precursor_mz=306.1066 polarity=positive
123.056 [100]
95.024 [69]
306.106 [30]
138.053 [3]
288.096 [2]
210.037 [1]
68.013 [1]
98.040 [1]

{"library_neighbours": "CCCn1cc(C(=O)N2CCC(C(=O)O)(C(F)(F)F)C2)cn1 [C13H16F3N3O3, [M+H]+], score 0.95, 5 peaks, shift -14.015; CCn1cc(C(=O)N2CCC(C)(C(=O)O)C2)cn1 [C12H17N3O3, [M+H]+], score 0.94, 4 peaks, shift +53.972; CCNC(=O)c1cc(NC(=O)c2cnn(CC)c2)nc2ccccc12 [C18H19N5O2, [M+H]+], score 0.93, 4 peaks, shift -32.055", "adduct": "[M+H]+", "neutral_mass": "305.0987", "formula": "C12H14F3N3O3", "fragments": "138.053 C5H7F3N+, 123.056 C6H7N2O+, 95.024 C4H3N2O+", "rdbe": "6", "smiles": "CCn1cc(C(=O)N2CC(C(=O)O)C(C(F)(F)F)C2)cn1", "instrument": "Bruker timsTOF Pro 2", "collision_energy": "stepped 20/40/60 eV", "ccs": "163.8"}
